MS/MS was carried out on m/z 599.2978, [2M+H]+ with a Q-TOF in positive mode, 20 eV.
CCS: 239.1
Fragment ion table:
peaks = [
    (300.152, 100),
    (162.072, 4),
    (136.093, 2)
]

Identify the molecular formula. C14H19F2N3O2
Contained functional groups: urea
Which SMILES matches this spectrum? C1CC1c1onc(C)c1NC(=O)N1CCCC(F)(F)CC1
